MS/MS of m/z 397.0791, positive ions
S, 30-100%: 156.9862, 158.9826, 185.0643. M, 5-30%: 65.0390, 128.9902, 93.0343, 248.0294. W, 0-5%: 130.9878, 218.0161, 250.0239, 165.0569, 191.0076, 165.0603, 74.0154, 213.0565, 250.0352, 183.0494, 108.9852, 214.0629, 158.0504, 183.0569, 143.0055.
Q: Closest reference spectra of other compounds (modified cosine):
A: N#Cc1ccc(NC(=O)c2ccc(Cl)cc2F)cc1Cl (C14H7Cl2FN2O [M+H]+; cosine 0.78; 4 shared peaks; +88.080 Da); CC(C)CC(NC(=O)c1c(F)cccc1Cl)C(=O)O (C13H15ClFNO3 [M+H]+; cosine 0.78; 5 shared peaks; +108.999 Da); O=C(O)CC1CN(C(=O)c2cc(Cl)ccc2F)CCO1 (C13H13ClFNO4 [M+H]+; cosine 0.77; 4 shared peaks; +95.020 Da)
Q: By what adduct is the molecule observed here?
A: [M+H]+
Q: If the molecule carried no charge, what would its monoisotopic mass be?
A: 396.0711
Q: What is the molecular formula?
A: C18H18ClFN2O3S
Q: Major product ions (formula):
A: 128.9902 C6H3ClF+, 65.0390 C5H5+
Q: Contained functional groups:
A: amide; sulfonamide; benzene ring; aryl fluoride; aryl chloride
Q: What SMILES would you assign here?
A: O=C(Nc1ccc(S(=O)(=O)NC2CCCC2)cc1)c1ccc(Cl)cc1F
Q: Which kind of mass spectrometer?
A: Bruker timsTOF Pro 2
Q: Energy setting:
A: 60 eV
Q: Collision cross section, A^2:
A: 197.9
